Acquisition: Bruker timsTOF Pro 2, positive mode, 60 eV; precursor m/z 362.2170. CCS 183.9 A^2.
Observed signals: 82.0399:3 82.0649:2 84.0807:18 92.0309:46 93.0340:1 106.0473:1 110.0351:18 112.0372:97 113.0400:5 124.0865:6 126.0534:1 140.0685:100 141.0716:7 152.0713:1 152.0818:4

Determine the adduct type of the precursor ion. [M+H]+. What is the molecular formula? C16H26F3N5O. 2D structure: C1(CN(CC)CC(F)(F)F)CCN(C(=O)Nc2cnn(CCC)c2)C1.
